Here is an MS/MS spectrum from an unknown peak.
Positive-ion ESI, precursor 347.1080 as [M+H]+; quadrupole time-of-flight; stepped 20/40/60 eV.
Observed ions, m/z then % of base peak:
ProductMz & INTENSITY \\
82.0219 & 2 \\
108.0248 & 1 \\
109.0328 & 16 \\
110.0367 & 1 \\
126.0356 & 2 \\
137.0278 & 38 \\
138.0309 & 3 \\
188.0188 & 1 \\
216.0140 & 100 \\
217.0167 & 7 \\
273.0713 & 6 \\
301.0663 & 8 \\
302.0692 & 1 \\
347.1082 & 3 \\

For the [M+H]+ case the neutral comes to 347.1080 - 1.0073 = 346.1007 Da.
formula_candidates=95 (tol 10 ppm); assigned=C14H19FN2O5S; error=+2.5 ppm; rdbe=6
Candidate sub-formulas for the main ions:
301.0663 C12H14FN2O4S+, loss of ethanol (C2H6O)
273.0713 C11H14FN2O3S+, loss of C3H6O2 (methyl acetate or propionic acid)
216.0140 C8H7FNO3S+, loss of C6H13NO2
Annotation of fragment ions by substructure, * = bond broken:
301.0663 *C(=O)CN(CC)C(=O)c1ccc(F)c(NS(C)(=O)=O)c1
273.0713 *CN(CC)C(=O)c1ccc(F)c(NS(C)(=O)=O)c1
216.0140 *C(=O)c1ccc(F)c(NS(C)(=O)=O)c1
The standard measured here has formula C14H19FN2O5S and structure CCOC(=O)CN(CC)C(=O)c1ccc(F)c(NS(C)(=O)=O)c1.
